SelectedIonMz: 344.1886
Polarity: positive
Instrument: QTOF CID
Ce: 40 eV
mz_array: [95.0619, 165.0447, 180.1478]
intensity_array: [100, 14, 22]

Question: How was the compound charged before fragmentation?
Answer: [M+H]+
Question: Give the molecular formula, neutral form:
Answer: C18H22FN5O
Question: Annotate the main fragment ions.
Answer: 180.1478 C10H18N3+
Question: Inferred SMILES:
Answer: CN1CCCC(CNc2nc3cc(F)ccc3o2)C1c1cncn1C
